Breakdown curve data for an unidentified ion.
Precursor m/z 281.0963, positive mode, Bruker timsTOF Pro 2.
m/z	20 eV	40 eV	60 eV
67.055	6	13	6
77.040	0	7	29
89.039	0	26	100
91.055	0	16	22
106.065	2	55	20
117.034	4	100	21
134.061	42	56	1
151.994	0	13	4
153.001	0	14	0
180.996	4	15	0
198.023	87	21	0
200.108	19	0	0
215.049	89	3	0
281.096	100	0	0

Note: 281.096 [C13H17N2O3S+] is the top peak at low CE, replaced by 89.039 [C7H5+] once the energy is high.
{"adduct": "[M+H]+", "fragments": "215.049 C8H11N2O3S+, 200.108 C13H14NO+, 198.023 C8H8NO3S+, 180.996 C8H5O3S+, 153.001 C7H5O2S+, 151.994 C7H4O2S+, 134.061 C8H8NO+, 117.034 C8H5O+", "formula": "C13H16N2O3S", "smiles": "Cc1ccc(S(N)(=O)=O)c(C(=O)NC2CC=CC2)c1"}
